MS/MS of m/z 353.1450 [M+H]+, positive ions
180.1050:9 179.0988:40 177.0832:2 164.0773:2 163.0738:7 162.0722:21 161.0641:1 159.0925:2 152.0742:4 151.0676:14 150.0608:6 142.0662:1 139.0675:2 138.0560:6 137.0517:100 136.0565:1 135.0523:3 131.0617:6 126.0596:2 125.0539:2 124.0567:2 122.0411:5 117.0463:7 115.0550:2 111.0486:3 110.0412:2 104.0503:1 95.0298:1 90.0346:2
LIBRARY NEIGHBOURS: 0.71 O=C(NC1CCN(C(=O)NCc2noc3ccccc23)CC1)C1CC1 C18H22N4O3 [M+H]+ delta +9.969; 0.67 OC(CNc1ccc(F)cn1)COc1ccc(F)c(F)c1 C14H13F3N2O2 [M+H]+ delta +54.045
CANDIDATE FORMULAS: C16H21FN4O2S (+2.3 ppm), C15H26ClFN2O2S (-2.9 ppm), C12H25Cl2F3N4 (-8.8 ppm); 79 CHNOPSFCl formulas within 10 ppm
FORMULA: C16H21FN4O2S
FRAGMENTS: 179.0988 C10H12FN2+; 162.0722 C10H9FN+; 151.0676 C8H8FN2+; 137.0517 C7H6FN2+; 122.0411 C7H5FN+
SMILES: CC(C)n1cnc(S(=O)(=O)Nc2c(F)cccc2N2CCCC2)c1
NAME: N-[2-fluoro-6-(pyrrolidin-1-yl)phenyl]-1-(propan-2-yl)-1H-imidazole-4-sulfonamide
INSTRUMENT: Bruker timsTOF Pro 2
COLLISION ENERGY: 60 eV
CCS: 177.1
